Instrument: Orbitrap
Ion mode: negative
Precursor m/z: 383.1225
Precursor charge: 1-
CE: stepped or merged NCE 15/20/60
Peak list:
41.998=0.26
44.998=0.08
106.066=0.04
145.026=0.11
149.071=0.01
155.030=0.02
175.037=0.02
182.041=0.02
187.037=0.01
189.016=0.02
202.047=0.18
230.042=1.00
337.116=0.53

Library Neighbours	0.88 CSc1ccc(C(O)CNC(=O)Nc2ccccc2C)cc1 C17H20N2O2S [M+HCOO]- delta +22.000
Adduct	[M+HCOO]-
Formula	C17H17F3N2O2
Fragments	337.116 C17H16F3N2O2-; 106.066 C7H8N-; 41.998 CNO-
Groups	alcohol; urea; benzene ring; trifluoromethyl
Smiles	c1cc(NC(=O)NCC(O)c2ccc(C(F)(F)F)cc2)ccc1C
